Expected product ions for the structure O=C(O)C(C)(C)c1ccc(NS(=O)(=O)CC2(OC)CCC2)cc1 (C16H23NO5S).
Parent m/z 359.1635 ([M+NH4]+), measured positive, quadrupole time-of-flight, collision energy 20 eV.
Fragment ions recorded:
```
Mz 134.0968 Int 34 "C9H12N+"
Mz 159.1047 Int 6
Mz 179.0945 Int 8 "C10H13NO2+"
Mz 180.1023 Int 10 "C10H14NO2+"
Mz 200.1440 Int 6
Mz 224.0742 Int 6 "C11H14NO2S+"
Mz 245.1415 Int 10
Mz 246.1493 Int 43
Mz 264.1057 Int 100 "C14H18NO2S+"
Mz 296.1320 Int 25 "C15H22NO3S+"
Mz 310.1120 Int 47 "C15H20NO4S+"
Mz 342.1379 Int 11 "C16H24NO5S+"
Mz 359.1568 Int 8
```
